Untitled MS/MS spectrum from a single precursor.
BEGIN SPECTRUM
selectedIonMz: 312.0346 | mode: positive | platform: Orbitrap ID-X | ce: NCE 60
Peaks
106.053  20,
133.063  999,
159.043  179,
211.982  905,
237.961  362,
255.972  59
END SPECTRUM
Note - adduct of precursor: [M+H]+. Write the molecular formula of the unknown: C12H14BrN3O2. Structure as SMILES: CC(C)(C)OC(=O)Nc1ccc2ncc(Br)n2c1.
